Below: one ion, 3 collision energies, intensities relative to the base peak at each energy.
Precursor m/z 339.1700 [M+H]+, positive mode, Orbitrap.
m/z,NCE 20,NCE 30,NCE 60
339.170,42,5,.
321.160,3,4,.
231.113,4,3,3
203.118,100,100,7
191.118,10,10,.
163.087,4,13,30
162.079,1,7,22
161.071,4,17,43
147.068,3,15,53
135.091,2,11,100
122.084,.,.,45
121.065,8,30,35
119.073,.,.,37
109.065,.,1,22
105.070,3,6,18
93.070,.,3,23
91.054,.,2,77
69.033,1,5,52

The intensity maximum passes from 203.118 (C12H15N2O+) at low energy to 135.091 (C8H11N2+) at high energy.
1. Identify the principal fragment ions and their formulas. 203.118 C12H15N2O+; 191.118 C11H15N2O+; 163.087 C9H11N2O+; 162.079 C9H10N2O+; 161.071 C9H9N2O+; 147.068 C9H9NO+; 135.091 C8H11N2+; 122.084 C7H10N2+
2. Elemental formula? C20H22N2O3
3. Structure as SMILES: Cc1ccc(NC(=O)COc2ccccc2C)cc1NC(=O)C1CC1
